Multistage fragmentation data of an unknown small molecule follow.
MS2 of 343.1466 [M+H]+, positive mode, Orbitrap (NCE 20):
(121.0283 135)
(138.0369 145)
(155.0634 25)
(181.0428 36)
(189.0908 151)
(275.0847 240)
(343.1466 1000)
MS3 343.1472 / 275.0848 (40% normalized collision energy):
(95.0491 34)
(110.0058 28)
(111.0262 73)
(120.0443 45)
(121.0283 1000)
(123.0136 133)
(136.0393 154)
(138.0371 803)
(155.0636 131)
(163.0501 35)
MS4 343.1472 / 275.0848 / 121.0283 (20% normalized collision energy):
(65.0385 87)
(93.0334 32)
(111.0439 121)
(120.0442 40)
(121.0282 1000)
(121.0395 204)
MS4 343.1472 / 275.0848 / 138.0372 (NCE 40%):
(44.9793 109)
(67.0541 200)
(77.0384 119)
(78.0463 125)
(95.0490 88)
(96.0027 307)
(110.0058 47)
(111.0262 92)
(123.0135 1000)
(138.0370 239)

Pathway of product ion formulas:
C19H23N2O2S+, minus C5H8 gives C14H15N2O2S+, minus C7H10N2S gives C7H5O2+
C19H23N2O2S+, minus C5H8 gives C14H15N2O2S+, minus C7H7NO2 gives C7H8NS+
Assigned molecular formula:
C19H22N2O2S
SMILES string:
CCc1ccc(C=NNC(=O)c2ccc(OC3CCCC3)cc2)s1
